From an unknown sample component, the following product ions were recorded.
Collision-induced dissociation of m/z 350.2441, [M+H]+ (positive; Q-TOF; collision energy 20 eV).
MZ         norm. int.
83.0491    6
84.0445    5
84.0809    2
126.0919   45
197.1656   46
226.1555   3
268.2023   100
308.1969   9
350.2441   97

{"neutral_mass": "349.2365", "precursor_ion": "C19H32N3O3+", "neutral_losses": "C3H6 (propene) to 308.1969", "formula": "C19H31N3O3", "groups": "amide, lactam, piperidine", "smiles": "CC1CC1C(=O)N(C)C1CCCN(C(=O)C2CCC(=O)N2C(C)C)C1"}
